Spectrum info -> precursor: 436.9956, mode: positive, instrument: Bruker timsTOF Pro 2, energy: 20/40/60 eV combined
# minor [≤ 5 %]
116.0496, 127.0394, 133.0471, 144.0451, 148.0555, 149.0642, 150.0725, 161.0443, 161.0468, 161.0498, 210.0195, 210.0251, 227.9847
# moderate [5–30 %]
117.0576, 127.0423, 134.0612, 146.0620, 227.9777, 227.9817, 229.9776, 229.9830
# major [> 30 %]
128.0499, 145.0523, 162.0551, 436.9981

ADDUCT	[M+H]+
FORMULA	C18H14BrFN2O3S
GROUPS	sulfonamide; benzene ring; pyridine; aryl fluoride; aryl bromide
SMILES	c1(=O)ccc2cc(S(=O)(=O)N3CCc4c(Br)ccc(F)c4C3)ccc2[nH]1
